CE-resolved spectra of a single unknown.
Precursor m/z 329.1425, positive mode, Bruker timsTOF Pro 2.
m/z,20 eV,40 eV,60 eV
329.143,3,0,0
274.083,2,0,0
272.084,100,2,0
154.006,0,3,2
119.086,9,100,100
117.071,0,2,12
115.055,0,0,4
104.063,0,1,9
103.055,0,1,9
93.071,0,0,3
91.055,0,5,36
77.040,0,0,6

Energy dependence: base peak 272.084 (C16H15ClNO+) at low CE -> 119.086 (C9H11+) at high CE.
- PRECURSOR_TYPE: [M+H]+
- Deduce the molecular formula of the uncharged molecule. C19H21ClN2O
- SMILES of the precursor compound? Cc1cccc(C)c1CNc1ccc(C(=O)NC2CC2)c(Cl)c1
